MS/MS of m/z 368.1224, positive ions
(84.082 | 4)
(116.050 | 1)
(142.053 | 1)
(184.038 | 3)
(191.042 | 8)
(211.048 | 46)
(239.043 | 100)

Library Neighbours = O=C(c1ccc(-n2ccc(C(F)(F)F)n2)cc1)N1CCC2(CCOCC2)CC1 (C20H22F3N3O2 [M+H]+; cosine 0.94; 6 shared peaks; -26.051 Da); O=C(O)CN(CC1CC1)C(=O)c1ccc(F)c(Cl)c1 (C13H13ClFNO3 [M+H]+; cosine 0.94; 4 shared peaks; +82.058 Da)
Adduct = [M+H]+
Formula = C17H16F3N3O3
Fragments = 239.043 C11H6F3N2O+, 211.048 C10H6F3N2+, 84.082 C5H10N+
Name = (2R)-1-{3-[3-(trifluoromethyl)-1H-pyrazol-1-yl]benzoyl}piperidine-2-carboxylic acid
Smiles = O=C(O)C1CCCCN1C(=O)c1cccc(-n2ccc(C(F)(F)F)n2)c1
Instrument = Bruker timsTOF Pro 2
Collision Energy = 40 eV
Ccs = 183.8
